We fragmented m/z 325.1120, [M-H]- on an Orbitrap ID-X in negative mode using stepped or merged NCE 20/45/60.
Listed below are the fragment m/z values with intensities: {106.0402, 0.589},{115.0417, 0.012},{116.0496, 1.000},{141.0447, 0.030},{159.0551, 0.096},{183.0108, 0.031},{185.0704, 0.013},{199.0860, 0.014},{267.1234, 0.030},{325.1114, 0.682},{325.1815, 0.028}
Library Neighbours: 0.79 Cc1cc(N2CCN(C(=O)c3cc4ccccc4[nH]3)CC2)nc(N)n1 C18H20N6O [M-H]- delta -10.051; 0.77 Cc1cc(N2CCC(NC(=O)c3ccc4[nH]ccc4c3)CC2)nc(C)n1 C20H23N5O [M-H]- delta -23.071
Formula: C17H18N4OS
Precursor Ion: C17H17N4OS-
Rdbe: 11
Groups: amide; benzene ring; indole; piperidine; thiazole
Smiles: N(C(=O)c1ccc2cc[nH]c2c1)C1CCN(c2nccs2)CC1
